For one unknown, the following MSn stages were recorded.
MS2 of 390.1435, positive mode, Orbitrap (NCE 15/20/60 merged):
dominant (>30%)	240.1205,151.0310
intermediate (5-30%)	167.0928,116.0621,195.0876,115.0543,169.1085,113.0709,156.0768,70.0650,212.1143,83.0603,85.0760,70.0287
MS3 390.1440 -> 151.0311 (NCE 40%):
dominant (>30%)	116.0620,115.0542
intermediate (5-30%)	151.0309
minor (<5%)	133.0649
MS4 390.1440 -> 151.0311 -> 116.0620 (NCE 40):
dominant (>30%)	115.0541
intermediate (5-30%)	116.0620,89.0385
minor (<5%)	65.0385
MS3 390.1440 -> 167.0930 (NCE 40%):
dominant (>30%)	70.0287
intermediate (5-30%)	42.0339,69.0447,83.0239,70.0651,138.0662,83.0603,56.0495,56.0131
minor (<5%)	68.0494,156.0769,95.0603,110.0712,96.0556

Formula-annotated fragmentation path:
C17H21ClN7O2+ -(C8H13N7O2)-> C9H8Cl+ -(Cl)-> C9H8+
C17H21ClN7O2+ -(C10H10ClN3O)-> C7H11N4O+
- Precursor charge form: [M+H]+
- Which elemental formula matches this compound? C17H20ClN7O2
- What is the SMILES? O=C(Cn1cnnn1)N1CCN(C(=O)NC2CCc3c(Cl)cccc32)CC1
